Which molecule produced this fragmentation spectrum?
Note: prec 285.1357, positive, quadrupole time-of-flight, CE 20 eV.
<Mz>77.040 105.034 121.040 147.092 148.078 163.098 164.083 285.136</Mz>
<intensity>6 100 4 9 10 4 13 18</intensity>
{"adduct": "[M+H]+", "formula": "C15H16N4O2", "smiles": "c1cccc(C(=O)NCCNC(=O)c2cncnc2C)c1", "name": "N-{2-[(4-methylpyrimidin-5-yl)formamido]ethyl}benzamide"}
